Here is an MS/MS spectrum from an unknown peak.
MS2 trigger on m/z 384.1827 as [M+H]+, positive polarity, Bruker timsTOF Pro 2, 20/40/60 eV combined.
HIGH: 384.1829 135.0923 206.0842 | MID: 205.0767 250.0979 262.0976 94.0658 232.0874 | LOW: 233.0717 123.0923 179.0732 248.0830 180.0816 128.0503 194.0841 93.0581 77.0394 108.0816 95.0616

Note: [M+H]+ assumed; M = 384.1827 - 1.0073 = 383.1754 Da.
65 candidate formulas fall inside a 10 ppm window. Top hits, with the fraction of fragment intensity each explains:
C20H22FN5O2 -0.9 ppm, 100%
C23H21N5O +2.1 ppm, 99%
C21H26N3O2P -2.2 ppm, 99%
Rather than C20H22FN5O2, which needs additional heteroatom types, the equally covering C23H21N5O is selected (+2.1 ppm, RDBE 16).
Proposed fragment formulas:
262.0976 C16H12N3O+, loss of C7H10N2
250.0979 C15H12N3O+, loss of C8H10N2
233.0717 C15H9N2O+, loss of C8H13N3
232.0874 C15H10N3+, loss of C8H12N2O
206.0842 C14H10N2+, loss of C9H12N3O
205.0767 C14H9N2+, loss of C9H13N3O
135.0923 C8H11N2+, loss of C15H11N3O
123.0923 C7H11N2+, loss of C16H11N3O
Substructure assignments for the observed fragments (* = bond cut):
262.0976 *CNC(=O)c1cc(-c2ccncc2)nc2ccccc12
250.0979 *NC(=O)c1cc(-c2ccncc2)nc2ccccc12
233.0717 *C(=O)c1cc(-c2ccncc2)nc2ccccc12
206.0842 *c1cc(-c2ccncc2)nc2ccccc12
Note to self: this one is Cn1nc(C2CC2)cc1CNC(=O)c1cc(-c2ccncc2)nc2ccccc12, C23H21N5O.
